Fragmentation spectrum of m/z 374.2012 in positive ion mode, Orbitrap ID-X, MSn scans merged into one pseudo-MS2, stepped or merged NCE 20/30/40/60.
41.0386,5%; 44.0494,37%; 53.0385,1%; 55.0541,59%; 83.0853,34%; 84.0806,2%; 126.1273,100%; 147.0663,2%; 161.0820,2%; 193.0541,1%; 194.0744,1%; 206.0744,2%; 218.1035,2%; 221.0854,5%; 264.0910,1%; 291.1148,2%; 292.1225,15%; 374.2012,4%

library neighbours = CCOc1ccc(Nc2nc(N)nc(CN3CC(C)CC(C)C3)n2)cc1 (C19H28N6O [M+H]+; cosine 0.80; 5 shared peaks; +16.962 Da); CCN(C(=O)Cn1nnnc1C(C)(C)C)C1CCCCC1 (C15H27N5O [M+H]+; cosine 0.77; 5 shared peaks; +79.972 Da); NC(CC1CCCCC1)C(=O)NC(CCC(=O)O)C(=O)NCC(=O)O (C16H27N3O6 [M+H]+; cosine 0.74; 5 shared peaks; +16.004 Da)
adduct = [M+H]+
formula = C19H27N5OS
fragments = 126.1273 C8H16N+, 55.0541 C4H7+, 44.0494 C2H6N+
smiles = CN(Cc1nc(-c2ccc(N3CCSCC3)nc2)no1)C1CCCCC1
